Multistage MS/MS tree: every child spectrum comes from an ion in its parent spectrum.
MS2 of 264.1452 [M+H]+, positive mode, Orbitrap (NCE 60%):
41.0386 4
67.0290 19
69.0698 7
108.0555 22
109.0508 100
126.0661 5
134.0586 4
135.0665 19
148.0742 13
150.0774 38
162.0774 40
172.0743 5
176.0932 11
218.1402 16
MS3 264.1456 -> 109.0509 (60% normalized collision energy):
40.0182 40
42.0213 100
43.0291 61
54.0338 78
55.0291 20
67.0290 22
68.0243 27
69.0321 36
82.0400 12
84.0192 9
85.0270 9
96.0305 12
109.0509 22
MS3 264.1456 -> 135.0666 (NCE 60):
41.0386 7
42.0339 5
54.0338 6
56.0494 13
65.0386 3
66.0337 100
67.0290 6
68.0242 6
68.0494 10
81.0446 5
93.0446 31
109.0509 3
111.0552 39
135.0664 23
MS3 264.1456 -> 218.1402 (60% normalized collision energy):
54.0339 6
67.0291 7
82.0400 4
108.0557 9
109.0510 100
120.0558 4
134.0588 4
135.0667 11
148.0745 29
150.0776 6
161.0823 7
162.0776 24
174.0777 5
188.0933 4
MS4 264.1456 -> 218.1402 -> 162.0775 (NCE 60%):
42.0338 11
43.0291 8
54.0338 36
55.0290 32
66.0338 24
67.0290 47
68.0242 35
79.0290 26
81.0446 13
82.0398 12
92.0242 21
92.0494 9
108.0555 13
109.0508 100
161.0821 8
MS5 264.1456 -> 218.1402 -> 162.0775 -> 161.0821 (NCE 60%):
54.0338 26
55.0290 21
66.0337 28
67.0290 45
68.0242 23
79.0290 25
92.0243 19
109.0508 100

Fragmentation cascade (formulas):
C12H18N5O2+ -(C6H11NO2)-> C6H7N4+
C12H18N5O2+ -(CH2O2)-> C11H16N5+ -(C4H8)-> C7H8N5+
Q: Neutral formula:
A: C12H17N5O2
Q: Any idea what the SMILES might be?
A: CCCCC(Nc1cc(C)nc2ncnn12)C(=O)O
